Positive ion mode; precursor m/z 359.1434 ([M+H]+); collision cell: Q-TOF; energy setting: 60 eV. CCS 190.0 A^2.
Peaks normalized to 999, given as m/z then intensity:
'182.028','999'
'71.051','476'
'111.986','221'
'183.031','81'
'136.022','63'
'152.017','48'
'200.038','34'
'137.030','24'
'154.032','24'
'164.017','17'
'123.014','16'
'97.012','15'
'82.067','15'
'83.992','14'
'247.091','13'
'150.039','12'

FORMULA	C19H22N2O3S
GROUPS	amide, benzene ring, piperidine, thiazole
SMILES	c1ccc(OC2CCN(C(=O)c3csc(C4CCCO4)n3)CC2)cc1
